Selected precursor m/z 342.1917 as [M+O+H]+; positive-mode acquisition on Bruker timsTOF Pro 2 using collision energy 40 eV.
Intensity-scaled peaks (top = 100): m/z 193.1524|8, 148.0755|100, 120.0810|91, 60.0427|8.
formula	C18H23N5O
rdbe	10
smiles	O=C(CCCc1ccccn1)N1CCC(Nc2cccnn2)CC1
